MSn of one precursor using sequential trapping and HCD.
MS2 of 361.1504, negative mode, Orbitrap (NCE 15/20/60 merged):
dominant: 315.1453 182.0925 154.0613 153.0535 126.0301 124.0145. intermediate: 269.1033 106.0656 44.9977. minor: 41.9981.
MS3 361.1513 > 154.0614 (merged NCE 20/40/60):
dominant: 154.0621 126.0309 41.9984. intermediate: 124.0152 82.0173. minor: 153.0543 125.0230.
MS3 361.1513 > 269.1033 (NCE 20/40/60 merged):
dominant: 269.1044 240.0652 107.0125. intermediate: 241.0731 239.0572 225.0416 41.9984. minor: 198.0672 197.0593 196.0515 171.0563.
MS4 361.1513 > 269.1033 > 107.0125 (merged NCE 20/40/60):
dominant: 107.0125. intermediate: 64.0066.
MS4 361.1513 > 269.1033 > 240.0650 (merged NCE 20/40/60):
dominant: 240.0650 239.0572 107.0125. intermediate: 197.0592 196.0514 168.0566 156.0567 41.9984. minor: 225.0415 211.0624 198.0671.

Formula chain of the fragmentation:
C17H21N4O5- -(C11H13NO3)-> C6H8N3O2-
C17H21N4O5- -(C3H8O3)-> C14H13N4O2- -(C2H5)-> C12H8N4O2-
{"adduct": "[M+HCOO]-", "formula": "C16H20N4O3", "smiles": "CCOc1ncc(NC(=O)Nc2ccccc2C)c(OCC)n1"}
